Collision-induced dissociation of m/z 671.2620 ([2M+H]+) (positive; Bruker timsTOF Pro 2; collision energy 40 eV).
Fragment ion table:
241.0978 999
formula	C19H17N3O3
fragments	241.0978 C14H13N2O2+
smiles	O=C(Nc1ccc(Cn2ccccc2=O)cc1)c1cc(C2CC2)on1
